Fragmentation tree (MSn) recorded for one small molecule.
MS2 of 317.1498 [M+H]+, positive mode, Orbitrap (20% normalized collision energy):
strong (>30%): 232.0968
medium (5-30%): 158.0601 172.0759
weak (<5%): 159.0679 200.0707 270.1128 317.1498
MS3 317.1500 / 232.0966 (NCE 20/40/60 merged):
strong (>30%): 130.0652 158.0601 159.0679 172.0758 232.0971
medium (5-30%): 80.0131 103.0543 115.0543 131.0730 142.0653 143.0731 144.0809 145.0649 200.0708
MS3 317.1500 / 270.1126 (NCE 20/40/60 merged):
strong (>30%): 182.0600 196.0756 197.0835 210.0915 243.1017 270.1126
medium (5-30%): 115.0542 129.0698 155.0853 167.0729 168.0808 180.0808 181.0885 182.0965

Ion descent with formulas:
C17H21N2O4+, minus C4H7NO gives C13H14NO3+
C17H21N2O4+, minus CH5NO gives C16H16NO3+
formula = C17H20N2O4
smiles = COC(=O)COc1ccc(NC(=O)C(C)CN)c2ccccc12
